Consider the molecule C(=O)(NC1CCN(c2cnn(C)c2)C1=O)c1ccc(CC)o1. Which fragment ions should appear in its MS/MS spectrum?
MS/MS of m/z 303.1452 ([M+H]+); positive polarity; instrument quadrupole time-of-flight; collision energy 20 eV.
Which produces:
123.0444  57; 164.0824  100; 207.0881  41; 285.1356  9; 303.1455  46
CCS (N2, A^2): 173.7
